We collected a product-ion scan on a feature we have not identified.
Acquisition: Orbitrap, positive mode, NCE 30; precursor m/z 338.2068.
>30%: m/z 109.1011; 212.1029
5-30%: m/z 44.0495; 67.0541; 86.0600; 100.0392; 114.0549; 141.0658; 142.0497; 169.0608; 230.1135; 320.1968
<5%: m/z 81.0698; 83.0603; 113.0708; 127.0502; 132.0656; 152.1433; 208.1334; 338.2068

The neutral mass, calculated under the [M+H]+ assumption, is 338.2068 - 1.0073 = 337.1995 Da.
Got 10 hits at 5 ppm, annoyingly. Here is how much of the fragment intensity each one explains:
C12H28ClN7O2 +0.7 ppm, 84%
C11H28N7O3P +1.2 ppm, 50%
C15H29F2N3OS -1.2 ppm, 86%
C17H27N3O4 -1.9 ppm, 100%
C18H28FN3S +2.2 ppm, 69%
For C17H27N3O4, m/z 141.0658 corresponds to C6H9N2O2+; C15H29F2N3OS offers no such fragment.
Formula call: C17H27N3O4 | -1.9 ppm | RDBE 6
Key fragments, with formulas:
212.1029 C9H14N3O3+, loss of C8H14O
169.0608 C7H9N2O3+, loss of C10H19NO
141.0658 C6H9N2O2+, loss of C11H19NO2
109.1011 C8H13+, loss of C9H15N3O4
67.0541 C5H7+, loss of C12H21N3O4
Fragment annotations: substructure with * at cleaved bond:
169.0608 *C(=O)COCc1nc(CC)no1
141.0658 *COCc1nc(CC)no1
109.1011 *CC1(*)CCCCCC1
We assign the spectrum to 2-[(3-ethyl-1,2,4-oxadiazol-5-yl)methoxy]-1-{1-oxa-4-azaspiro[5.6]dodecan-4-yl}ethan-1-one, formula C17H27N3O4, SMILES CCc1noc(COCC(=O)N2CCOC3(CCCCCC3)C2)n1.
